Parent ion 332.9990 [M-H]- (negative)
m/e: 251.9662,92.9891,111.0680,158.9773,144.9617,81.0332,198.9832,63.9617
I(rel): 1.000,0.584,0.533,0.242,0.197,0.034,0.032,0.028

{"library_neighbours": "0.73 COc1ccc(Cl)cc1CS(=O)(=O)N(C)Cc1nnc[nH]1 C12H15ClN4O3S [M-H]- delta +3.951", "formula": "C11H12Cl2N4O2S", "fragments": "251.9662 C8H8Cl2NO2S-; 158.9773 C7H5Cl2-; 144.9617 C6H3Cl2-; 111.0680 C4H7N4-; 92.9891 CH3NO2S-", "groups": "sulfonamide, benzene ring, aryl chloride", "smiles": "CN(Cc1nnc[nH]1)S(=O)(=O)Cc1ccc(Cl)c(Cl)c1", "name": "1-(3,4-dichlorophenyl)-N-methyl-N-[(4H-1,2,4-triazol-3-yl)methyl]methanesulfonamide", "instrument": "Bruker timsTOF Pro 2", "collision_energy": "40 eV", "ccs": "165.5"}
